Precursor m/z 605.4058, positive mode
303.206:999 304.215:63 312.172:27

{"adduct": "[2M+H]+", "formula": "C18H26N2O2", "fragments": "303.206 C18H27N2O2+", "smiles": "C1C(Cc2ccccc2)CCN1C(=O)NC1CCC(O)CC1", "name": "3-benzyl-N-[(1r,4r)-4-hydroxycyclohexyl]pyrrolidine-1-carboxamide", "instrument": "Bruker timsTOF Pro 2", "collision_energy": "20 eV", "ccs": "257.5"}
